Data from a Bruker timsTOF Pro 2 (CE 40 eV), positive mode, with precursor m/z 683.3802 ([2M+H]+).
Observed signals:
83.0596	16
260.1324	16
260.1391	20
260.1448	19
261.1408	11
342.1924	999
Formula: C18H23N5O2
Groups: amide; nitrile; pyridine; imidazole
Smiles: C(CCNC(=O)CCc1c(C)[nH]c(=O)c(C#N)c1C)n1ccnc1C
